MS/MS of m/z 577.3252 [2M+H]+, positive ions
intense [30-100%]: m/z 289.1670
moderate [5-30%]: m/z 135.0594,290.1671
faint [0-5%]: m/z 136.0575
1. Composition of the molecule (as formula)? C15H20N4O2
2. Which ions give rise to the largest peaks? 289.1670 C15H21N4O2+
3. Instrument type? Bruker timsTOF Pro 2
4. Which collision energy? 40 eV
5. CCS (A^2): 225.5
